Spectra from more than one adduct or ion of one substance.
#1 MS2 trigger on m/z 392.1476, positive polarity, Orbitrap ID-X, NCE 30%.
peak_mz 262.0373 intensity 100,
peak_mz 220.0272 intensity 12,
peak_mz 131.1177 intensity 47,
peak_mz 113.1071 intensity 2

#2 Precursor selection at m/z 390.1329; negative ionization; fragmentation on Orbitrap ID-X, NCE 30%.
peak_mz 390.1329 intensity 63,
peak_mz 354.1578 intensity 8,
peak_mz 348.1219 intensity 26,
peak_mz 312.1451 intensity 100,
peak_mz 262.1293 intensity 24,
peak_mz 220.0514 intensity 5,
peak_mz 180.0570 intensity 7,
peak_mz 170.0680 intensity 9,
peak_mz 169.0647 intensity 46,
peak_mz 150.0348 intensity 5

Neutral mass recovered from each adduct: 391.1403 from 392.1476 as [M+H]+; 391.1402 from 390.1329 as [M-H]-.
Formula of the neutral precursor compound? C18H22ClN5O3. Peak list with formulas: from the [M+H]+ precursor, 262.0373 C12H9ClN3O2+, 220.0272 C10H7ClN3O+, 131.1177 C6H15N2O+. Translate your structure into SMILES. C1CN(C(=O)c2cnn(-c3ccccc3Cl)c2NC(C)=O)CCN1CCO.
